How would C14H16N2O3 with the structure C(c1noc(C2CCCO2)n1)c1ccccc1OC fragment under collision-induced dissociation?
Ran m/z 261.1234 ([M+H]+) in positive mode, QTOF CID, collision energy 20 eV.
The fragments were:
71.0498 37 C4H7O+
91.0550 231 C7H7+
93.0704 55 C7H9+
121.0656 999 C8H9O+
132.0695 21 C8H8N2+
136.0772 20
148.0648 48 C8H8N2O+
163.0876 932 C9H11N2O+
215.1180 37 C13H15N2O+
243.1134 57 C14H15N2O2+
261.1241 231 C14H17N2O3+
Ion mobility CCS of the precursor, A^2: 154.9
